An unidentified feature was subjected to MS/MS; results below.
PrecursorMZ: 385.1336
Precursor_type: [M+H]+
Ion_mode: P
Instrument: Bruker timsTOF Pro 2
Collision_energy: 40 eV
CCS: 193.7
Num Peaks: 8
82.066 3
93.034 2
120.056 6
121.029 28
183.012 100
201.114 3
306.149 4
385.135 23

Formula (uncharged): C19H20N4O3S. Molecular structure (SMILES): CS(=O)(=O)c1ccc(C(=O)N2CCC(c3nnc4ccccn34)CC2)cc1. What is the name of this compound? 1-(4-methanesulfonylbenzoyl)-4-{[1,2,4]triazolo[4,3-a]pyridin-3-yl}piperidine.
